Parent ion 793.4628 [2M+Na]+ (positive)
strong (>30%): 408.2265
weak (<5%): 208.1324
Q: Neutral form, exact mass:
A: 385.2365
Q: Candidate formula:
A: C22H31N3O3
Q: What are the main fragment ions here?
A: 408.2265 C22H31N3NaO3+
Q: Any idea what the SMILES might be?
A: C1(COC2CCN(C(=O)NCCc3c[nH]c4cccc(C)c34)CC2)CCCO1
Q: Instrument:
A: Bruker timsTOF Pro 2
Q: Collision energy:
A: 20/40/60 eV combined
Q: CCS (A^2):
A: 272.1
